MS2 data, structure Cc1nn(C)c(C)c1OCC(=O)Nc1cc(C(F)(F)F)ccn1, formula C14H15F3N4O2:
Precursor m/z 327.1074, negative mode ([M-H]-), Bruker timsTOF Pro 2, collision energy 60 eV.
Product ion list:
# M/Z;relative abundance
89.016;3
108.024;3
110.047;24
110.055;3
113.013;4
133.021;10
153.028;7
161.010;3
161.016;21
161.034;22
181.021;70
201.028;100
